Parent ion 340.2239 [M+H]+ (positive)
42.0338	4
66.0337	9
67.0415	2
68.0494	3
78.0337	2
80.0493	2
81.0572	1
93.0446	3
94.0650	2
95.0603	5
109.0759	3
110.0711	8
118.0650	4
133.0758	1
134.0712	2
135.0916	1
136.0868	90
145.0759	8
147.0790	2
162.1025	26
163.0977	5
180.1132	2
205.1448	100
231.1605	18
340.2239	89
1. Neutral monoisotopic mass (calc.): 339.2171
2. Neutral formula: C18H25N7
3. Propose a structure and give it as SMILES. Cc1ccc(N2CCN(c3nc(C)cc(N4CCCC4)n3)CC2)nn1
4. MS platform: Orbitrap ID-X, MSn scans merged into one pseudo-MS2
5. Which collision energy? stepped or merged NCE 20/40/45/60
